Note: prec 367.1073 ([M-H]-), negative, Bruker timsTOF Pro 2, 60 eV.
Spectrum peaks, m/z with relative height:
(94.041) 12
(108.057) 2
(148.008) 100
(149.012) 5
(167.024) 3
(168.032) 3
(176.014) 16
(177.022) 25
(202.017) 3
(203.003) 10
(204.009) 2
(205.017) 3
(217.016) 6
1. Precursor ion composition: C18H16ClN6O-
2. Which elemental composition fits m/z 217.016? C11H6ClN2O-
3. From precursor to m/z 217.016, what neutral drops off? C7H10N4
4. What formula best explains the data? C18H17ClN6O
5. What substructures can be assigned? amide; aniline nitrogen; benzene ring; piperazine; pyrazole; pyrimidine; aryl chloride
6. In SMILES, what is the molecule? O=C(c1c[nH]nc1-c1ccc(Cl)cc1)N1CCN(c2ncccn2)CC1
